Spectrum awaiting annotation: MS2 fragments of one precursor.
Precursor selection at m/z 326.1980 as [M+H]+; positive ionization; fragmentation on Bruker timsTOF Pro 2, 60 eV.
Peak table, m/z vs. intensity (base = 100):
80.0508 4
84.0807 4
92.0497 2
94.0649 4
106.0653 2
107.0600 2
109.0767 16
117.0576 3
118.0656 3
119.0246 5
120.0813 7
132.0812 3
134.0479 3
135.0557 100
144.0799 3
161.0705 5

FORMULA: C18H23N5O
SMILES: Cc1cc(NC(=O)NCC2CCN(C)C2c2cccnc2)ccn1
